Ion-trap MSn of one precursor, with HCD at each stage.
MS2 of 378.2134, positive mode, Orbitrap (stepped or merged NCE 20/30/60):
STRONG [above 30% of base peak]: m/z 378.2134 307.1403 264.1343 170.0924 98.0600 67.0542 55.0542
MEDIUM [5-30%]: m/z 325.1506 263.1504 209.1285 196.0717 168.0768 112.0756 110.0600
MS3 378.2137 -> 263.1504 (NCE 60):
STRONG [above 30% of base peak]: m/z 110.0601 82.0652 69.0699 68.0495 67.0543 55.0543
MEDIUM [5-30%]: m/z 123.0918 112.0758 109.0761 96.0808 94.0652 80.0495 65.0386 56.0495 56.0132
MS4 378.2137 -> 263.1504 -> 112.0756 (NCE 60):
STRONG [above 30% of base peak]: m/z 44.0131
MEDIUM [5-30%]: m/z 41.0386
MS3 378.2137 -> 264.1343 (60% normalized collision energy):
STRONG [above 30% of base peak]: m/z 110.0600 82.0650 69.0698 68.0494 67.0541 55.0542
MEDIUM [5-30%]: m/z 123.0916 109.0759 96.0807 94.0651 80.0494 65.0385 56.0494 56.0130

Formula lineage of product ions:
C18H28N5O4+ -(C5H9NO2)-> C13H19N4O2+ -(C7H9N3O)-> C6H10NO+
C18H28N5O4+ -(C5H10N2O)-> C13H18N3O3+
{"adduct": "[M+H]+", "formula": "C18H27N5O4", "smiles": "O=C(C1CCN(C(=O)N2CCCC2)CC1)N1CCC(c2n[nH]c(=O)o2)CC1"}
